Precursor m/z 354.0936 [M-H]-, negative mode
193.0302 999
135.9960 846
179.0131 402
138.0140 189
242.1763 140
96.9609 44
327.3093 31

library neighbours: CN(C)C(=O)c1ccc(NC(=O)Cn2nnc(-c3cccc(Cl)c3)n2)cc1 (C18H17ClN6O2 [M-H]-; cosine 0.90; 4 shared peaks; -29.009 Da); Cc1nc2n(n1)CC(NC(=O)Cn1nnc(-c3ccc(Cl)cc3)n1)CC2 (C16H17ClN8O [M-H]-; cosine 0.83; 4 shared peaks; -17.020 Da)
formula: C15H16ClF2N5O
fragments: 179.0131 C7H4ClN4-
smiles: O=C(Cn1nnc(-c2ccc(Cl)cc2)n1)NC1CCCC(F)(F)C1
name: 2-[5-(4-chlorophenyl)-2H-1,2,3,4-tetrazol-2-yl]-N-(3,3-difluorocyclohexyl)acetamide
instrument: Bruker timsTOF Pro 2
collision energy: 20 eV
ccs: 199.4
